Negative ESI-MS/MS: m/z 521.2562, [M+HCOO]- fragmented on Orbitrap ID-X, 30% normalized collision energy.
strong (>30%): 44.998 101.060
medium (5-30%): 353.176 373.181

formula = C27H37FO6
fragments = 353.176 C22H25O4-; 101.060 C5H9O2-; 44.998 CHO2-
rdbe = 9
smiles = C12CC(C)C(OC(=O)CCCC)(C(=O)CO)C1(C)CC(O)C1(F)C2CCC2=CC(=O)C=CC21C
name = Betamethasone valerate
